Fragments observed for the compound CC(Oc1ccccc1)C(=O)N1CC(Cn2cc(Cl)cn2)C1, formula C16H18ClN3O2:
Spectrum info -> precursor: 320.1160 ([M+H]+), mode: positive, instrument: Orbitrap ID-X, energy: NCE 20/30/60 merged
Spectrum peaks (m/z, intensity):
[(56.049,0.30) [C3H6N+] (121.065,0.15) [C8H9O+] (125.083,0.06) [C7H11NO+] (141.021,0.90) [C6H6ClN2+] (153.021,0.08) [C7H6ClN2+] (173.048,0.07) (227.082,0.15) (320.116,1.00) [C16H19ClN3O2+]]
